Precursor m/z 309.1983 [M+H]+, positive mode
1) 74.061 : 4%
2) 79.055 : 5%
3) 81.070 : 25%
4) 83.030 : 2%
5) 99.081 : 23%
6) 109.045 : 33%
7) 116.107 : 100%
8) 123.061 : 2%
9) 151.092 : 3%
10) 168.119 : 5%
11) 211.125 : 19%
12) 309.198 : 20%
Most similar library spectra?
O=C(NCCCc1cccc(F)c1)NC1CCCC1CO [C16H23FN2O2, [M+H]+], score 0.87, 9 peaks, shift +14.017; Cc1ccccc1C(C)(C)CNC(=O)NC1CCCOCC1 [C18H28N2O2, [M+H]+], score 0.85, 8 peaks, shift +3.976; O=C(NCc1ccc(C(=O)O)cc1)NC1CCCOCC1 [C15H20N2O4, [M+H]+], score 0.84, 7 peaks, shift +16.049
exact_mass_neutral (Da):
308.1900
Candidate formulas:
C18H29O2P (+1.6 ppm), C16H30ClFO2 (-2.6 ppm), C17H25FN2O2 (+3.3 ppm); 18 CHNOPSFCl formulas within 10 ppm
Provide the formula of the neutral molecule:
C17H25FN2O2
Label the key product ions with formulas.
116.107 C6H14NO+, 109.045 C7H6F+, 81.070 C6H9+
Substructures:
urea; benzene ring; aryl fluoride
Propose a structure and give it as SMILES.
CC1CC(NC(=O)NCC(C)(C)c2cccc(F)c2)CCO1
Instrument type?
Bruker timsTOF Pro 2
CE:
20/40/60 eV combined
CCS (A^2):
169.4
